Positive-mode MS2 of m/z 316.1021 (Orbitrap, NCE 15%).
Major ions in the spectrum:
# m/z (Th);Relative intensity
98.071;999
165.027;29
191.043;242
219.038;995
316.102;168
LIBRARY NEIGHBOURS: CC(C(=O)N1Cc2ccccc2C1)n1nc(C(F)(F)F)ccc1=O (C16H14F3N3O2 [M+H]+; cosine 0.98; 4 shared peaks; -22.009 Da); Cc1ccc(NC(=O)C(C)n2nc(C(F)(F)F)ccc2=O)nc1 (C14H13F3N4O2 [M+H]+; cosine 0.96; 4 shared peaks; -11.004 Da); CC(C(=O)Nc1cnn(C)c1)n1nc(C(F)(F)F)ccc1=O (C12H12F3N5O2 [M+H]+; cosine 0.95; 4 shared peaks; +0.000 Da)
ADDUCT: [M+H]+
FORMULA: C12H12F3N5O2
FRAGMENTS: 219.038 C8H6F3N2O2+, 191.043 C7H6F3N2O+, 98.071 C4H8N3+
SMILES: c1cc(C(F)(F)F)nn(C(C)C(=O)Nc2cc(C)[nH]n2)c1=O
